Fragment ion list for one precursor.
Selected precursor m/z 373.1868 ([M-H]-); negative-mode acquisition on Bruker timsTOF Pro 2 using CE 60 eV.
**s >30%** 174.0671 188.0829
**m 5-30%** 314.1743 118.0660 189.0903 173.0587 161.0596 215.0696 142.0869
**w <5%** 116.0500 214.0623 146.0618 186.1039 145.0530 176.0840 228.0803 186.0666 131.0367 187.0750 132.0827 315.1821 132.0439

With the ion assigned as [M-H]-, the free molecule has mass 373.1868 + 1.0073 = 374.1941.
Taking C19H26N4O4 from the 63 candidates at 10 ppm (-3.6 ppm error, RDBE 9).
Assign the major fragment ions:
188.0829 C10H10N3O-, loss of C9H15NO3
174.0671 C9H8N3O-, loss of C10H17NO3
161.0596 C10H9O2-, loss of C9H16N4O2
142.0869 C7H12NO2-, loss of C12H13N3O2
118.0660 C8H8N-, loss of C11H17N3O4
116.0500 C8H6N-, loss of C11H19N3O4
Cleaved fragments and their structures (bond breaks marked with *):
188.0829 *Cc1c(C)nc2c(c1C)c(=O)[nH]n2C
174.0671 *c1c(C)nc2c(c1C)c(=O)[nH]n2C
142.0869 *N1CCCC(C(=O)O)C1C
With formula C19H26N4O4, the structure that explains the spectrum is Cc1nc2c(c(C)c1CCC(=O)N1CCCC(C(=O)O)C1C)c(=O)[nH]n2C.
